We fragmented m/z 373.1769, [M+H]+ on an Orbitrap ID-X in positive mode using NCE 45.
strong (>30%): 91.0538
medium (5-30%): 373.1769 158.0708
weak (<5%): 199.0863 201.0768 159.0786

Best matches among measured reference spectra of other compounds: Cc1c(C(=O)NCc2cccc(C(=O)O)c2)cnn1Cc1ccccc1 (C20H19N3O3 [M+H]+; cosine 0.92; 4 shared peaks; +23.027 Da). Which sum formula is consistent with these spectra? C21H20N6O. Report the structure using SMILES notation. Cc1c(C(=O)NCc2ccc(-n3ccnc3)nc2)cnn1Cc1ccccc1.
